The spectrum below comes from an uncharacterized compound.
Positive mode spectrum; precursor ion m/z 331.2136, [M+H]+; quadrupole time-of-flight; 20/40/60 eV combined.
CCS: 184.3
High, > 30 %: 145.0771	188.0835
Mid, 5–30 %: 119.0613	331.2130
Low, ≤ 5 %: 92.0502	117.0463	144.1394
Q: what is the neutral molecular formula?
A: C18H26N4O2
Q: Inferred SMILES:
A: Cc1cccc2nc(CNC(=O)N3CCOCC3CC(C)C)cn12
Q: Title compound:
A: N-({5-methylimidazo[1,2-a]pyridin-2-yl}methyl)-3-(2-methylpropyl)morpholine-4-carboxamide
